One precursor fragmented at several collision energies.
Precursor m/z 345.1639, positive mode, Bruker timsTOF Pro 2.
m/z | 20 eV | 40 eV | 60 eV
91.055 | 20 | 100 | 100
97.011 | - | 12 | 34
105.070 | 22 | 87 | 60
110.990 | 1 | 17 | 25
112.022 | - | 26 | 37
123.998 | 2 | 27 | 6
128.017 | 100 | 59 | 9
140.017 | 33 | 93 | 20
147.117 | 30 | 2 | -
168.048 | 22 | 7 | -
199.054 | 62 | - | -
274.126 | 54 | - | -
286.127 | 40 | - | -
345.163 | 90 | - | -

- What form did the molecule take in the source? [M+H]+
- Determine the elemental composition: C19H24N2O2S
- Resolved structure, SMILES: c1(C(=O)NC(C)C(C)(C)c2ccccc2)ccc(CNC(C)=O)s1
